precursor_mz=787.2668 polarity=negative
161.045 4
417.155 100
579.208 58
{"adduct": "[M+HCOO]-", "formula": "C34H46O18", "fragments": "579.208 C28H35O13-, 417.155 C22H25O8-, 161.045 C6H9O5-", "class": "Lignan glycosides", "smiles": "COc1cc(C2OCC3C(c4cc(OC)c(OC5OC(CO)C(O)C(O)C5O)c(OC)c4)OCC23)cc(OC)c1OC1OC(CO)C(O)C(O)C1O", "name": "Liriodendrin", "reported_from": "Eleutherococcus senticosus, Viscum album, Kalopanax septemlobus, Sargentodoxa cuneata, among others", "instrument": "Orbitrap ID-X", "collision_energy": "15% (normalized)"}
